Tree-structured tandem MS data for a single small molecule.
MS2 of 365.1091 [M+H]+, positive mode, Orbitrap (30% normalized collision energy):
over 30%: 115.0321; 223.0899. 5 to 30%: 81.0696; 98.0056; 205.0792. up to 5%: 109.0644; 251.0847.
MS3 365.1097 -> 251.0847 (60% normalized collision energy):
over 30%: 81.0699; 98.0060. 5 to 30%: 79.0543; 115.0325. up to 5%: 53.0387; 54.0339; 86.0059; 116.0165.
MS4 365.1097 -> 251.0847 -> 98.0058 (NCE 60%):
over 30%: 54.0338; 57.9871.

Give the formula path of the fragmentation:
C16H21N4O2S2+ -(C4H6N2S)-> C12H15N2O2S+ -(C8H11NO2)-> C4H4NS+
Give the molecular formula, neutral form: C16H20N4O2S2. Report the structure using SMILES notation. O=C(NCc1nccs1)C1CCC(C(=O)NCc2nccs2)CC1.
